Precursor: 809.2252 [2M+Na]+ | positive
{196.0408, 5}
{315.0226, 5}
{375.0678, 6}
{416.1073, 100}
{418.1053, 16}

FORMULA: C18H23N3O3S2
GROUPS: amide, thioether, thiophene, pyrimidine
SMILES: C=CCn1c(SCC(=O)NCC2CCCO2)nc2sc(C)c(C)c2c1=O
INSTRUMENT: Bruker timsTOF Pro 2
COLLISION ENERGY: 60 eV
CCS: 273.5
